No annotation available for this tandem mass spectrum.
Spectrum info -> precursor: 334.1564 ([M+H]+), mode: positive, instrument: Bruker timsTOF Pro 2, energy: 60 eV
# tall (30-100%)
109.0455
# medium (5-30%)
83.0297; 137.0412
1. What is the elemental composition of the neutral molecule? C17H20FN3O3
2. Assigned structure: Cc1c(F)cccc1C(=O)N1CCOC(c2nnc(C(C)C)o2)C1
